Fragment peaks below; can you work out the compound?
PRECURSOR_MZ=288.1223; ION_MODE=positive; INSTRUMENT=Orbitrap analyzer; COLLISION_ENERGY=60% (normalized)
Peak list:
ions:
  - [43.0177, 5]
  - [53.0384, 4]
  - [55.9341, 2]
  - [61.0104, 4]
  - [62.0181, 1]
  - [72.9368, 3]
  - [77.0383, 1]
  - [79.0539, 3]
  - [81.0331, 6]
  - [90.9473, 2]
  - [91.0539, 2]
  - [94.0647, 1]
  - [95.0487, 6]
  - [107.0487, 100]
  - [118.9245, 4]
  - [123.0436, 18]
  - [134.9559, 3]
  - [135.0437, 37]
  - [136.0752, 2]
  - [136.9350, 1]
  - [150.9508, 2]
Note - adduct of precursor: [M+H]+
Anyone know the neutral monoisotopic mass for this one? 287.1158
PRECURSOR_FORMULA: C16H18NO4+
For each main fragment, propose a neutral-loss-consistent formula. 135.0437 C8H7O2+, 123.0436 C7H7O2+, 107.0487 C7H7O+, 95.0487 C6H7O+, 81.0331 C5H5O+, 79.0539 C6H7+, 53.0384 C4H5+, 43.0177 C2H3O+
Which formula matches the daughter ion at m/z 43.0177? C2H3O+
Which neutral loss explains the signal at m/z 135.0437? C8H11NO2
Which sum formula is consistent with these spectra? C16H17NO4
Hydrogen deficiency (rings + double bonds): 9
Which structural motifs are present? carboxylic acid; amide; benzene ring; furan
Output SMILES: Cc1cc(C(=O)N(C)Cc2ccc(C(=O)O)cc2)c(C)o1
